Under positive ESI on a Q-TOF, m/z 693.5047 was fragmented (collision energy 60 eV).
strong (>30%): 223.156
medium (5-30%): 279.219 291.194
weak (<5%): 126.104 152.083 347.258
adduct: [2M+H]+
formula: C18H30N6O
rdbe: 7
groups: urea; imidazole; pyrazole
smiles: CC(C)(C)c1cc(NC(=O)NCCCn2ccnc2)n(C(C)(C)C)n1
